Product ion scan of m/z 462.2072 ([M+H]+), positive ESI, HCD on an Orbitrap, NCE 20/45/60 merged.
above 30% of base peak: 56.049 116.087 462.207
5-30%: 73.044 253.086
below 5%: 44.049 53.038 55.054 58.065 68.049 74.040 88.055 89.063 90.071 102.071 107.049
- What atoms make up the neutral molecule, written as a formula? C28H28FNO4
- Propose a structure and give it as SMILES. CC1=C(c2cccc(O)c2)C(c2ccc(OCCN3CC(CF)C3)cc2)Oc2ccc(O)cc21
